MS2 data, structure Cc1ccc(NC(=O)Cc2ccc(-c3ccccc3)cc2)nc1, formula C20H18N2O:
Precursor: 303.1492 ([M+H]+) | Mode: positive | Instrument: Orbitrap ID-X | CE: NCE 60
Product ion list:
above 30% of base peak: 109.0757 [C6H9N2+] 167.0855 [C13H11+]
5-30%: 110.0597
below 5%: 65.0383 92.0492 [C6H6N+] 152.0620 [C12H8+]
